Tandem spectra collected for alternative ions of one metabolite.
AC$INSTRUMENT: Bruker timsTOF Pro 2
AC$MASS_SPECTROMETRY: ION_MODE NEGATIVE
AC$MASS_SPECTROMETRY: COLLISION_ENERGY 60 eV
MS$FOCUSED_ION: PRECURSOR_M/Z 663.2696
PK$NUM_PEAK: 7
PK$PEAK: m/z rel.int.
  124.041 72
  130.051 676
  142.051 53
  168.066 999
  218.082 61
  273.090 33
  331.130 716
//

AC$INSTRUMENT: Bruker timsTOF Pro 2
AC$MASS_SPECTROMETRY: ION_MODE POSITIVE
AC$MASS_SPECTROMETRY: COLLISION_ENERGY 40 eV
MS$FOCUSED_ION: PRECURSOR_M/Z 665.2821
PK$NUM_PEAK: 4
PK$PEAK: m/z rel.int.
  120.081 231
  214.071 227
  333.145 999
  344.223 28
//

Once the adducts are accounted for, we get 332.1384 from 663.2696 as [2M-H]-; 332.1374 from 665.2821 as [2M+H]+.
Question: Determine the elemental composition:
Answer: C17H20N2O5
Question: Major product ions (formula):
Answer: from the [2M-H]- precursor, 331.130 C17H19N2O5-, 168.066 C8H10NO3-, 142.051 C6H8NO3-, 130.051 C5H8NO3-, 124.041 C6H6NO2-
Question: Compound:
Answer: 4-[1-(4-methylphenyl)-5-oxopyrrolidine-3-carbonyl]morpholine-2-carboxylic acid
Question: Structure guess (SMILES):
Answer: Cc1ccc(N2CC(C(=O)N3CCOC(C(=O)O)C3)CC2=O)cc1
